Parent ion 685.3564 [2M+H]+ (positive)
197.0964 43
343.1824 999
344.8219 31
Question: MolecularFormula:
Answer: C20H23FN2O2
Question: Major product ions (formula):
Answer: 197.0964 C14H13O+
Question: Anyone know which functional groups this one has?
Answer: amide; secondary amine; benzene ring; pyrrolidine
Question: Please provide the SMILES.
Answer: CN(Cc1ccccc1OCc1ccccc1)C(=O)C1CC(F)CN1
Question: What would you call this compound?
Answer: (2R,4S)-N-{[2-(benzyloxy)phenyl]methyl}-4-fluoro-N-methylpyrrolidine-2-carboxamide
Question: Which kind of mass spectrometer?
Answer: Bruker timsTOF Pro 2
Question: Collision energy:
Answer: 20 eV
Question: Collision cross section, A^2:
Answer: 241.0
